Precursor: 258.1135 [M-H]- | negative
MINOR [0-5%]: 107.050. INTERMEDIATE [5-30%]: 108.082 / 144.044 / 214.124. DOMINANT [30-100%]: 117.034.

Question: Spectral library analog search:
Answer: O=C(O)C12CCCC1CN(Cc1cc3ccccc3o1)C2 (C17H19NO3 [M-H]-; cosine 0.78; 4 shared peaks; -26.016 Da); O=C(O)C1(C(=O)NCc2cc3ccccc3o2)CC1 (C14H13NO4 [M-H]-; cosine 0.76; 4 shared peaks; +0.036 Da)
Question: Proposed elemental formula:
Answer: C15H17NO3
Question: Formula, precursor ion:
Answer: C15H16NO3-
Question: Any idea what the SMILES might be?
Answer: O=C(O)C1CCCN(Cc2cc3ccccc3o2)C1
Question: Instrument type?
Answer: Bruker timsTOF Pro 2
Question: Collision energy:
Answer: 40 eV
Question: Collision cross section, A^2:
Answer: 168.5
